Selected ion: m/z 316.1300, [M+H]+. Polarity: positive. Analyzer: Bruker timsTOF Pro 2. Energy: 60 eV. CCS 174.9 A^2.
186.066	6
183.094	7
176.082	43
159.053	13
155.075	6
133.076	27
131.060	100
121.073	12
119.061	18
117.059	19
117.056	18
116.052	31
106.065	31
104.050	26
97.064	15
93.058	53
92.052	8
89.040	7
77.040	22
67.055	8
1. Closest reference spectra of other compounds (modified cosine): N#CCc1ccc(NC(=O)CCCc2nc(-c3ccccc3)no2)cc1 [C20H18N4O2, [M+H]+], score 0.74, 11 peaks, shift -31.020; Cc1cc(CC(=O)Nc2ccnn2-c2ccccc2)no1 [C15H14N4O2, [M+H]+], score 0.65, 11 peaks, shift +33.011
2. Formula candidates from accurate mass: C16H17N3O4 (+2.6 ppm), C11H18ClN7O2 (+5.3 ppm), C8H22ClN7O2S (-5.4 ppm), C16H20ClF2NO (+8.2 ppm); 43 CHNOPSFCl formulas within 10 ppm
3. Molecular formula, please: C16H17N3O4
4. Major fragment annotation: 176.082 C9H10N3O+, 133.076 C8H9N2+, 131.060 C8H7N2+, 104.050 C7H6N+, 93.058 C6H7N+
5. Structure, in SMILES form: CC1(C)CC1(C(=O)O)C(=O)Nc1cccc(-n2cc[nH]c2=O)c1
